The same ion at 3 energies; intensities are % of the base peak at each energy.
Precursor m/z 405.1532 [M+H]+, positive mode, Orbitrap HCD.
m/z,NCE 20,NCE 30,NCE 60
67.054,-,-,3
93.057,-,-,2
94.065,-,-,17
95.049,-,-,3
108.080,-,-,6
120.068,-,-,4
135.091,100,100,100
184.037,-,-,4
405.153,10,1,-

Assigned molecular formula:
C20H19F3N4O2
SMILES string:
Cc1oc(-c2cccc(C(F)(F)F)c2)nc1C(=O)NC1CCCc2nn(C)cc21
